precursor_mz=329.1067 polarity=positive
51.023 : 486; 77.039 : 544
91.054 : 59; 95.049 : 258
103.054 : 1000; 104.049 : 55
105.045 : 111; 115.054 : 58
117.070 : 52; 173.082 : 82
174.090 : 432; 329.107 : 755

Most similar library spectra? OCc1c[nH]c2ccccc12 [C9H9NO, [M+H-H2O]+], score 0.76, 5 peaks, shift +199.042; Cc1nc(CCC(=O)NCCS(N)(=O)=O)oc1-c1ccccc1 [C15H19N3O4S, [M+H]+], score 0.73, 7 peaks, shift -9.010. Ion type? [M+H]+. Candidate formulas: C16H16N4O2S (+0.1 ppm), C14H18FN2O4P (+1.8 ppm), C10H22Cl2N6S (-2.9 ppm), C13H23ClFO4P (-3.7 ppm), C13H22F2O3S2 (+4.8 ppm); 35 CHNOPSFCl formulas within 5 ppm. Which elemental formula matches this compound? C16H16N4O2S. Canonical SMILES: Cc1ccc(S(=O)(=O)Nn2nnc(-c3ccccc3)c2C)cc1. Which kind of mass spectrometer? Orbitrap ID-X, MSn scans merged into one pseudo-MS2. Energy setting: stepped or merged NCE 20/40/45/60.
